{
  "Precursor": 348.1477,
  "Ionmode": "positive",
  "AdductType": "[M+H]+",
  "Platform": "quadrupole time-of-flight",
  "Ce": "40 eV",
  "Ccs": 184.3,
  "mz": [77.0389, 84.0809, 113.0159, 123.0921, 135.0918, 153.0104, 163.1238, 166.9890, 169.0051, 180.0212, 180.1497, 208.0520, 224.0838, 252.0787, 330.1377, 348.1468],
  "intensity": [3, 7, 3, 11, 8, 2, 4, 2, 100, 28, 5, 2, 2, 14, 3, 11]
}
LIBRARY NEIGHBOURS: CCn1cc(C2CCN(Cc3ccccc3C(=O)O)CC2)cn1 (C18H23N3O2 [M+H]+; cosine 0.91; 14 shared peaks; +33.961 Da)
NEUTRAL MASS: 347.1401
CANDIDATE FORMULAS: C18H22ClN3O2 (+1.1 ppm), C12H26FNO7S (-2.8 ppm), C16H18FN5O3 (+3.0 ppm), C14H28Cl2FNO3 (-7.5 ppm); 63 CHNOPSFCl formulas within 10 ppm
FORMULA: C18H22ClN3O2
FRAGMENTS: 252.0787 C13H15ClNO2+; 180.0212 C9H7ClNO+; 169.0051 C8H6ClO2+
RDBE: 9
SMILES: CCn1cc(C2CCN(Cc3c(Cl)cccc3C(=O)O)CC2)cn1
